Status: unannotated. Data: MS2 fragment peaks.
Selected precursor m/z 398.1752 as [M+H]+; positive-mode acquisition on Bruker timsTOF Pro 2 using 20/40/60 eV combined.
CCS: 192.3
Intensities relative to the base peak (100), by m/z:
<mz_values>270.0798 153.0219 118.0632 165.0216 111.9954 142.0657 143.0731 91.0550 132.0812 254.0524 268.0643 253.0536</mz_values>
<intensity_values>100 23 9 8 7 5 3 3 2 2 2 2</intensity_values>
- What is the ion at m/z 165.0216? C8H6ClN2+
- Which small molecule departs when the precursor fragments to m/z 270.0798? C6H12N2O
- Composition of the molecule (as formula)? C21H24ClN5O
- Calc. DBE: 12
- Groups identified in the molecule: amide, tertiary amine, aniline nitrogen, benzene ring, pyridine, piperazine, imidazole
- Best-matching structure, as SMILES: CC(=O)N1CCN(Cc2ccccc2NCc2cn3cc(Cl)ccc3n2)CC1
- Library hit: 1-[4-({2-[({6-chloroimidazo[1,2-a]pyridin-2-yl}methyl)amino]phenyl}methyl)piperazin-1-yl]ethan-1-one
